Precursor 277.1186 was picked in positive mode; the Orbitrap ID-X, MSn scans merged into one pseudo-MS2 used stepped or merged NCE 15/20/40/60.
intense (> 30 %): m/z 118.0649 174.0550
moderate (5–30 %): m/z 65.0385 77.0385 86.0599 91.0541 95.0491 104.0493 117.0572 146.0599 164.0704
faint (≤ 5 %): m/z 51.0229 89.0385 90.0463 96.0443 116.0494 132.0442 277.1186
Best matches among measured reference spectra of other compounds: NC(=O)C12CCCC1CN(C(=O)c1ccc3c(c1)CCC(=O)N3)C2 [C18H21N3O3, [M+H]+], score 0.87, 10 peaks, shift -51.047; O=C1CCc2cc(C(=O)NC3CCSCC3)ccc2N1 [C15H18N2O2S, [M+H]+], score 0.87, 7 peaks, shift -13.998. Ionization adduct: [M+H]+. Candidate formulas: C6H18ClFN6O3 (+0.1 ppm), C14H16N2O4 (+1.1 ppm), C9H19F3N2O2S (-2.2 ppm), C10H20F3O3P (+4.0 ppm), C8H17N6O3P (+4.9 ppm); 14 CHNOPSFCl formulas within 5 ppm. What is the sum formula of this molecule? C14H16N2O4. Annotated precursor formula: C14H17N2O4+. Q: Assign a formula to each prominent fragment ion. 174.0550 C10H8NO2+, 146.0599 C9H8NO+, 118.0649 C8H8N+, 117.0572 C8H7N+, 104.0493 C7H6N+, 91.0541 C7H7+, 86.0599 C4H8NO+, 77.0385 C6H5+. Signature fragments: 91.0541 = benzyl/tropylium; 77.0385 = phenyl. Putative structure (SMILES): O=C(O)CCCNC(=O)c1ccc2c(c1)CCC(=O)N2.
